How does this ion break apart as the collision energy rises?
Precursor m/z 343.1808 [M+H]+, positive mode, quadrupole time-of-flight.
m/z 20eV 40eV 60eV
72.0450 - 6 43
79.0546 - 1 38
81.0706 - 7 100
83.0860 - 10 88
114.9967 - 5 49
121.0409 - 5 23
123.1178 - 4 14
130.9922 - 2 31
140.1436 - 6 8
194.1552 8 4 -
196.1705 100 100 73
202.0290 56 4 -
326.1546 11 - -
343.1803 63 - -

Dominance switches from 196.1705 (C12H22NO+) to 81.0706 (C6H9+) across the collision energy range.
1. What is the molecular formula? C15H26N4O3S
2. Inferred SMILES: NS(=O)(=O)c1cnn(CCC(=O)NCCCC2CCCCC2)c1
